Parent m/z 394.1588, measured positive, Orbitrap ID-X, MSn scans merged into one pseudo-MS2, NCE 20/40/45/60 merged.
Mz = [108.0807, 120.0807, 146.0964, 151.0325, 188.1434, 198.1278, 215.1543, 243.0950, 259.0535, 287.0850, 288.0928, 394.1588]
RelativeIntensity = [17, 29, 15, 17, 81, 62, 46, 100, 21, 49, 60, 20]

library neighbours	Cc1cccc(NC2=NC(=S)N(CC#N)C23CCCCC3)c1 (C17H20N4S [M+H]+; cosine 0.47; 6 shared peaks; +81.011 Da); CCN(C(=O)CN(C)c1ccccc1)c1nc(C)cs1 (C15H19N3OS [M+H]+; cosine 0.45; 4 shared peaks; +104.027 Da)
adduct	[M+H]+
neutral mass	393.1511
formula	C22H23N3O2S
precursor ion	C22H24N3O2S+
fragments	288.0928 C15H16N2O2S+; 287.0850 C15H15N2O2S+; 259.0535 C13H11N2O2S+; 243.0950 C14H15N2S+; 215.1543 C14H19N2+; 198.1278 C14H16N+; 120.0807 C8H10N+; 108.0807 C7H10N+
groups	carboxylic acid; aniline nitrogen; benzene ring
smiles	Cc1cccc(NC2=NC(=S)N(c3cccc(C(=O)O)c3)C23CCCCC3)c1
